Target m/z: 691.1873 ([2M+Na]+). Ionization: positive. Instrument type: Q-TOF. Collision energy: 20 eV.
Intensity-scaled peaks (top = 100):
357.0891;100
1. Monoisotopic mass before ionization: 334.0987
2. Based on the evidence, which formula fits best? C16H18N2O4S
